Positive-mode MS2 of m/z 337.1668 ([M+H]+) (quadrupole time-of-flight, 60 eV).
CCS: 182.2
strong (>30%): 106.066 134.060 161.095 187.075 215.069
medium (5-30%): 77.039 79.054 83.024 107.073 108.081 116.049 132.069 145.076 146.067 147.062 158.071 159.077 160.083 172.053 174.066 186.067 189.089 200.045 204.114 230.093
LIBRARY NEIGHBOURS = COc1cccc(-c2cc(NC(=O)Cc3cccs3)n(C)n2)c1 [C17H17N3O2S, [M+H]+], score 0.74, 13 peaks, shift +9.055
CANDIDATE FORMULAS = C16H21FN4O3 (-0.7 ppm), C19H20N4O2 (+2.7 ppm), C24H20N2 (-9.3 ppm); 43 CHNOPSFCl formulas within 10 ppm
FORMULA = C19H20N4O2
SMILES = COc1cccc(-c2cc(NC(=O)Cc3ccncc3C)n(C)n2)c1
NAME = N-[3-(3-methoxyphenyl)-1-methyl-1H-pyrazol-5-yl]-2-(3-methylpyridin-4-yl)acetamide
